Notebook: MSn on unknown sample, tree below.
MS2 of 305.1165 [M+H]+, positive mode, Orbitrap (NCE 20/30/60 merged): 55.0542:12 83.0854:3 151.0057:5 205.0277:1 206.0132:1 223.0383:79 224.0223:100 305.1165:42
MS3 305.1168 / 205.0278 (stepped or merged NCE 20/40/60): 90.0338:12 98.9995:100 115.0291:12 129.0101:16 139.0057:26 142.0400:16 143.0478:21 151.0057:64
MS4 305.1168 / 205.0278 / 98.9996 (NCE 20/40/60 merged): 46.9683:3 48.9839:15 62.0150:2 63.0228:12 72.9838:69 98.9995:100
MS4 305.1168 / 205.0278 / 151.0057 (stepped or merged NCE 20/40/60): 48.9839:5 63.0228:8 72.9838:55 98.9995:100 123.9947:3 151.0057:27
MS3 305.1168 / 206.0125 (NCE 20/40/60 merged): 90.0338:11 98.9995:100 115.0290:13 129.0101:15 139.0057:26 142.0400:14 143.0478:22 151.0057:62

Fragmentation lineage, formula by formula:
C15H18ClN4O+, minus C6H12O gives C9H6ClN4+, minus C2H2N2 gives C7H4ClN2+
C15H18ClN4O+, minus C6H13N gives C9H5ClN3O+
1. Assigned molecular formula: C15H17ClN4O
2. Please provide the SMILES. O=C(NC1CCCCC1)c1ncn(-c2ccc(Cl)cc2)n1
